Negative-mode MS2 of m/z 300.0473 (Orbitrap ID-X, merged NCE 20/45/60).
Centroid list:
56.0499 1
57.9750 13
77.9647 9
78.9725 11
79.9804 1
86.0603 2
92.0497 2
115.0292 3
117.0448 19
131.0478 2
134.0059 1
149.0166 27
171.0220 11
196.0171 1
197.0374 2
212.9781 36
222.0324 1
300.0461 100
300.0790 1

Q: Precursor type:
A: [M-H]-
Q: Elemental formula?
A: C11H15N3O3S2
Q: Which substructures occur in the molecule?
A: aniline nitrogen, sulfonamide, benzene ring, morpholine
Q: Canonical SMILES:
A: NS(=O)(=O)c1ccc(NC(=S)N2CCOCC2)cc1
Q: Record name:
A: N-(4-sulfamoylphenyl)morpholine-4-carbothioamide
